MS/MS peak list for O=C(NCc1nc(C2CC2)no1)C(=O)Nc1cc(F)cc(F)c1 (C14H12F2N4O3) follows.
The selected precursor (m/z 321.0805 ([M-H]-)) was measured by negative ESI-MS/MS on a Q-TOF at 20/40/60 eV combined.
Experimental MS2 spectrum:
- big peaks (over 30%): 128.0321
- mid-size peaks (5 to 30%): 88.0201 97.0052 108.0260 211.0333 321.0822
- small peaks (up to 5%): 99.0200 183.0372
CCS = 178.5
